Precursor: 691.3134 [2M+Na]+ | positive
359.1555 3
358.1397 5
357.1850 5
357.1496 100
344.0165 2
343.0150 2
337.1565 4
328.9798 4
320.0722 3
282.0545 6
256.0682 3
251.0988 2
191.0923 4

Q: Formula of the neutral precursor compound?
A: C14H21F3N4O2
Q: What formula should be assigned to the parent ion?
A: C28H42F6N8NaO4+
Q: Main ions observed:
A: 191.0923 C9H11N4O+
Q: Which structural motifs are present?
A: alcohol, urea, pyrazole, trifluoromethyl
Q: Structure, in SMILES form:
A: Cc1nn(C)c(C)c1C(NC(=O)NCC1(CO)CC1)C(F)(F)F
Q: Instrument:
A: Bruker timsTOF Pro 2
Q: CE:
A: 60 eV
Q: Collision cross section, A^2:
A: 241.8
